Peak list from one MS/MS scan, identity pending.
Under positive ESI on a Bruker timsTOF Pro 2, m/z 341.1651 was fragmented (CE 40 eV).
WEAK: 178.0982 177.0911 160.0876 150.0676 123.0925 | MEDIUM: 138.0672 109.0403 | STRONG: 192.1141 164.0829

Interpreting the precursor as [M+H]+ gives M = 341.1651 - 1.0073, i.e. 340.1578 Da.
46 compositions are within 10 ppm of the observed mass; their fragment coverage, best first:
C15H22ClFN6 -0.1 ppm, 100%
C15H24N4O3S +2.7 ppm, 100%
C21H25O2P -4.1 ppm, 100%
C12H20N8O4 -8.6 ppm, 100%
NOTE: C15H24N4O3S and C21H25O2P tie on coverage -> reporting C15H24N4O3S (+2.7 ppm, RDBE 6)
Sub-formulas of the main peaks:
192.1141 C10H14N3O+, loss of C5H11NO2S
164.0829 C8H10N3O+, loss of C7H15NO2S
150.0676 C7H8N3O+, loss of C8H17NO2S
138.0672 C6H8N3O+, loss of C9H17NO2S
109.0403 C5H5N2O+, loss of C10H20N2O2S
Taken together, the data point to COc1ccnc(N2CCCC(S(=O)(=O)NC3CCCC3)C2)n1 (C15H24N4O3S).
